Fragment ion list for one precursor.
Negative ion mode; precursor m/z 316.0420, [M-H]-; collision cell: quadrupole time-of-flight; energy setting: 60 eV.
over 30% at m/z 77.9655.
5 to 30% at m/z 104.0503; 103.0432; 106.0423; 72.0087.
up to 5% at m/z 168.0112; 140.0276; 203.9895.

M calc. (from [M-H]-): 316.0420 + 1.0073 = 317.0493 Da
Taking C13H16ClNO4S from the 74 candidates at 10 ppm (+1.3 ppm error, RDBE 6).
Proposed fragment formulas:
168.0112 C7H6NO2S-, loss of C6H9ClO2
77.9655 NO2S-, loss of C13H15ClO2
72.0087 C2H2NO2-, loss of C11H13ClO2S
Interpreted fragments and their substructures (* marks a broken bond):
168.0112 *NS(=O)(=O)c1ccc(C)cc1*
77.9655 *NS(*)(=O)=O
72.0087 *NC(*)C(=O)O
Result: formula C13H16ClNO4S, SMILES C(CC(=C)C)(NS(=O)(=O)c1ccc(C)cc1Cl)C(=O)O
